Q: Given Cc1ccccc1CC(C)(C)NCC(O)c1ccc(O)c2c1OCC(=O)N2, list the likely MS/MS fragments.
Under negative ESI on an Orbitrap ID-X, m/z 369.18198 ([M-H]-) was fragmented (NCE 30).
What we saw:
**+++, over 30%** 351.16983 [C21H23N2O3-]
**++, 5 to 30%** 162.04355 [C8H6N2O2-] 190.05084 [C10H8NO3-] 204.05382 [C10H8N2O3-] 204.09009 [C11H12N2O2-] 246.10043 [C13H14N2O3-] 369.18060 [C21H25N2O4-]
**+, up to 5%** 135.03278 [C7H5NO2-] 177.04315 [C9H7NO3-] 309.15988 [C19H21N2O2-]
